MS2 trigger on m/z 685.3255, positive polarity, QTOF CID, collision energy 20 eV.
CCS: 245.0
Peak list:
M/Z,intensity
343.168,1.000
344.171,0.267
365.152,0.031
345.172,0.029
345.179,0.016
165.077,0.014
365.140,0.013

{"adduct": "[2M+H]+", "formula": "C17H19FN6O", "fragments": "343.168 C17H20FN6O+", "smiles": "CCN(Cc1ccc(C#N)cc1F)C(=O)NCc1nnc2n1CCC2"}
